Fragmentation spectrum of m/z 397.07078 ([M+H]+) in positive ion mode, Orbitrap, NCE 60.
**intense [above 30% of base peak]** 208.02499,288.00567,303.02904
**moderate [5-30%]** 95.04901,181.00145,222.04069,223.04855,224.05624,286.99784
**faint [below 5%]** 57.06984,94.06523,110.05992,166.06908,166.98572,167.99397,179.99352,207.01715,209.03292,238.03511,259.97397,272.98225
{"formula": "C17H20N2O3S3", "smiles": "Cc1ccc(CNS(=O)(=O)c2cc(-c3nc(C(C)(C)C)cs3)cs2)o1"}
